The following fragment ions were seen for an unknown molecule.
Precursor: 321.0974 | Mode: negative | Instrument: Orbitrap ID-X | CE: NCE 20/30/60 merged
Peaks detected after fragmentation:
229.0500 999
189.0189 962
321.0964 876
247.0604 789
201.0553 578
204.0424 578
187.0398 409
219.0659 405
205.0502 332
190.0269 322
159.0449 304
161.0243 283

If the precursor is [M-H]-, then M = 321.0974 + 1.0073 = 322.1047 Da.
There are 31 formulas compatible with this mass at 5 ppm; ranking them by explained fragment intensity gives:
C16H18O7 -1.8 ppm, 100%
C7H17F3N6O3S +3.7 ppm, 100%
C9H15FN6O6 +3.0 ppm, 95%
C10H19N4O6P +1.4 ppm, 74%
Candidate C16H18O7 preferred (-1.8 ppm, RDBE 8); candidates such as C7H17F3N6O3S achieve the same coverage only with more heteroatom kinds.
Here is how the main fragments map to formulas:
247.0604 C13H11O5-, loss of C3H6O2 (methyl acetate or propionic acid)
229.0500 C13H9O4-, loss of C3H8O3
219.0659 C12H11O4-, loss of C4H6O3
205.0502 C11H9O4-, loss of C5H8O3
204.0424 C11H8O4-, loss of C5H9O3
201.0553 C12H9O3-, loss of C4H8O4
190.0269 C10H6O4-, loss of C6H11O3
189.0189 C10H5O4-, loss of C6H12O3
187.0398 C11H7O3-, loss of C5H10O4
Rough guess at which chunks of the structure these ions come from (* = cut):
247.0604 *CC1(O)C(=O)c2cccc(O)c2C(=O)C1(O)C(*)C
Class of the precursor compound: Naphthopyranones
The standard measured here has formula C16H18O7 and structure CC1OC(CCO)CC2(O)C(=O)c3cccc(O)c3C(=O)C12O.
